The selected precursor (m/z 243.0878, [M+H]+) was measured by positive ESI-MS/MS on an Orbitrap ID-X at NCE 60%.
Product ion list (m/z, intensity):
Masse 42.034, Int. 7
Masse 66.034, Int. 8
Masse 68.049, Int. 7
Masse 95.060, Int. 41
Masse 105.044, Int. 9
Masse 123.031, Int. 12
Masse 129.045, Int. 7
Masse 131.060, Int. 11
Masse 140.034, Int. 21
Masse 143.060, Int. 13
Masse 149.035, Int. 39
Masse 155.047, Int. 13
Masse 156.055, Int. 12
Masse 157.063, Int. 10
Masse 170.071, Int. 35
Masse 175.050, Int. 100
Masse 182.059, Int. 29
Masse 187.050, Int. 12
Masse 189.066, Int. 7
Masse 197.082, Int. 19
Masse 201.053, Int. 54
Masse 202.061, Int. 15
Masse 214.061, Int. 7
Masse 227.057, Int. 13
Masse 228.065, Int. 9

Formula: C12H10N4O2
Smiles: C(=O)(O)c1ccn2cc(-c3cnn(C)c3)nc2c1
